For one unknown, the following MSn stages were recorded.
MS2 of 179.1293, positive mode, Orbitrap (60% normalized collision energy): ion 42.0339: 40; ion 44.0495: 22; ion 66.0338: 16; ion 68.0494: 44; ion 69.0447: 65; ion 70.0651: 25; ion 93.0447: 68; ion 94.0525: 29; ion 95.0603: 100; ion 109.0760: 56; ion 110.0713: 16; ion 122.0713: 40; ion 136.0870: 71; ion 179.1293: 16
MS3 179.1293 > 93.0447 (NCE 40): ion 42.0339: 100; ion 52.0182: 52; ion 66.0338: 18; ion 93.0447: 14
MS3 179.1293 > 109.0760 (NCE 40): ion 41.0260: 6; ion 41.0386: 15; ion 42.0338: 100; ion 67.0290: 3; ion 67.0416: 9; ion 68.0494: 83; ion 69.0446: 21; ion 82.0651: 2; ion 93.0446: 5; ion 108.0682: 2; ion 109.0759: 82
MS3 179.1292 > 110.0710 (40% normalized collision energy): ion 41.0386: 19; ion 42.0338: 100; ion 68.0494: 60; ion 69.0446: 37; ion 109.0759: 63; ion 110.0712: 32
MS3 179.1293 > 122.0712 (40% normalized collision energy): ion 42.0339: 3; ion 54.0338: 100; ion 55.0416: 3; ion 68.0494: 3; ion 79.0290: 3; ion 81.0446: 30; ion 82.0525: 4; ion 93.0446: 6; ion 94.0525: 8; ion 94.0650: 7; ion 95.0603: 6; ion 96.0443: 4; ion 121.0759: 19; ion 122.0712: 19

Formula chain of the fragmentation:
C9H15N4+ -(C4H10N2)-> C5H5N2+
C9H15N4+ -(C4H7N)-> C5H8N3+
C9H15N4+ -(C3H7N)-> C6H8N3+
Question: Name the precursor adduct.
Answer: [M+H]+
Question: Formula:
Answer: C9H14N4
Question: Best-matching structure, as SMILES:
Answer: Cc1nccc(N2CCNCC2)n1
